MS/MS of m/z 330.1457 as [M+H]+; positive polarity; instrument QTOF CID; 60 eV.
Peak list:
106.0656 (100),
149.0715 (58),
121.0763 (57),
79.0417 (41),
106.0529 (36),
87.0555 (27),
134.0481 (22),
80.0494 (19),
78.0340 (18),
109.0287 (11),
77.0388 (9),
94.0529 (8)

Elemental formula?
C17H19N3O4
Molecule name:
3-[2-(1,3-dioxaindan-5-yloxy)ethyl]-1-[1-(pyridin-3-yl)ethyl]urea
Structure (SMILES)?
CC(NC(=O)NCCOc1ccc2c(c1)OCO2)c1cccnc1
